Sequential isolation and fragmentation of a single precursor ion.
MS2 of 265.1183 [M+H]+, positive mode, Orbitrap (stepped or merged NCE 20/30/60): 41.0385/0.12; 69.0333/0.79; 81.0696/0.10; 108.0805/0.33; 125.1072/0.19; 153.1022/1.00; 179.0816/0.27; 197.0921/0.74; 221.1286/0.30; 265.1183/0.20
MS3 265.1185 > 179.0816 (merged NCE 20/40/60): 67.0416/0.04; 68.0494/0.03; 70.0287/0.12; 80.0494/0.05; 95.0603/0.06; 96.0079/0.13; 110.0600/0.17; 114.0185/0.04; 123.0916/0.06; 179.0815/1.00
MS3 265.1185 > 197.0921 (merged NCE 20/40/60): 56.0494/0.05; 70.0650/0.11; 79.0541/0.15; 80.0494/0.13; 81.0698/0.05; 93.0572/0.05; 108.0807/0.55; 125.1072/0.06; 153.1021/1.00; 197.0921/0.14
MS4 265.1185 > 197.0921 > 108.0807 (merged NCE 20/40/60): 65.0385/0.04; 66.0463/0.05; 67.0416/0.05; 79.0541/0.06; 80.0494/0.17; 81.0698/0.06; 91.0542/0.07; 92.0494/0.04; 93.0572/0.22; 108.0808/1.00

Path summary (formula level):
C13H17N2O4+ -(C4H6O2)-> C9H11N2O2+
C13H17N2O4+ -(C4H4O)-> C9H13N2O3+ -(C2H3NO3)-> C7H10N+
{"formula": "C13H16N2O4", "smiles": "O=C(O)c1ncoc1C1CCCN(C(=O)C2CC2)C1"}
